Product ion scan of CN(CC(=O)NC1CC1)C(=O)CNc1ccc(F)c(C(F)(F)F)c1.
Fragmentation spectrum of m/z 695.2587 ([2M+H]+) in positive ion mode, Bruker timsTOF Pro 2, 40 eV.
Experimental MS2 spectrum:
129.1016 : 353, 192.0424 : 30, 263.0798 : 74, 291.0749 : 999, 348.1327 : 138
Collision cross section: 243.2
